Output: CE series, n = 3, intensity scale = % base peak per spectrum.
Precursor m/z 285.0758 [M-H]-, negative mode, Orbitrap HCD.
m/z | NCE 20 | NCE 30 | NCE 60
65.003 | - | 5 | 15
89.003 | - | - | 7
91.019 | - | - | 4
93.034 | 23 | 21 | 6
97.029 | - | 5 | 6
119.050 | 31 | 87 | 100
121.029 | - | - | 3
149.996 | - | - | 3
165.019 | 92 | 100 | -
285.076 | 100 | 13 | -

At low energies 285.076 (C16H13O5-) dominates the spectrum; 119.050 (C8H7O-) does so at high energies.
Q: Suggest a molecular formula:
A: C16H14O5
Q: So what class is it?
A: Phenylpropanoids and polyketides > Flavonoids > O-methylated flavonoids
Q: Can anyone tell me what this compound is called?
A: Sakuranetin
Q: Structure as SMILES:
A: c1(O)ccc(C2CC(=O)c3c(O)cc(OC)cc3O2)cc1
Q: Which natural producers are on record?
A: Piper crassinervium, Populus tremuloides, among others
